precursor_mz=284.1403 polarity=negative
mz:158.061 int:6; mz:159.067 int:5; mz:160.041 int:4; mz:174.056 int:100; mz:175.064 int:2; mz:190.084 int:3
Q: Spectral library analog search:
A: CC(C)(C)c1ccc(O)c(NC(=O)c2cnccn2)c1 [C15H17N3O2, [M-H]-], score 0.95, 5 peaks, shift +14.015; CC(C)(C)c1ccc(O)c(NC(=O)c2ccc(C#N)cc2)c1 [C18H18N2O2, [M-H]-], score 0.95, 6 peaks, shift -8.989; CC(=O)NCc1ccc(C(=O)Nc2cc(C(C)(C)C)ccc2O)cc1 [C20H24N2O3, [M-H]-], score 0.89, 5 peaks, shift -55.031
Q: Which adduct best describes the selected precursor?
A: [M-H]-
Q: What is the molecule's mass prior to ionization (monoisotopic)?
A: 285.1477
Q: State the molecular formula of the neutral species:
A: C16H19N3O2
Q: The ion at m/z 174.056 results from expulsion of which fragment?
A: C6H10N2
Q: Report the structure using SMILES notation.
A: C(C)(C)(C)c1ccc(O)c(NC(=O)c2cnc(C)cn2)c1
Q: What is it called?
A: N-(5-tert-butyl-2-hydroxyphenyl)-5-methylpyrazine-2-carboxamide
Q: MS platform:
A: Bruker timsTOF Pro 2
Q: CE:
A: 60 eV
Q: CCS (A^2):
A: 248.5
